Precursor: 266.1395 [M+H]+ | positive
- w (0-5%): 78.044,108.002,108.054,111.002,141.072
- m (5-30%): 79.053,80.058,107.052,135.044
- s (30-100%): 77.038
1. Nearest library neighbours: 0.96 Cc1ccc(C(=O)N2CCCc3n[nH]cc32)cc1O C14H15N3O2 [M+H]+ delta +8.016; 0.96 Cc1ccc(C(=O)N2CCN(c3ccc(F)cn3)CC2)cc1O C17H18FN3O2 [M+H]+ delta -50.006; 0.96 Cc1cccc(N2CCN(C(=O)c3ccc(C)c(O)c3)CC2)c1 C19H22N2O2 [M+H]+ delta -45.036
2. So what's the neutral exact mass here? 265.1314
3. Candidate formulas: C15H15N5 (-2.0 ppm), C14H19NO4 (+3.1 ppm), C12H21F2NOS (+3.9 ppm), C8H20N5O3P (+7.0 ppm); 14 CHNOPSFCl formulas within 10 ppm
4. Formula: C14H19NO4
5. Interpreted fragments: 107.052 C7H7O+, 79.053 C6H7+, 77.038 C6H5+
6. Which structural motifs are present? ester; amide; phenol; benzene ring
7. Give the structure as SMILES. Cc1ccc(C(=O)OCC(=O)NC(C)(C)C)c(O)c1
8. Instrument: Bruker timsTOF Pro 2
9. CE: 60 eV
10. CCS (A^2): 165.1
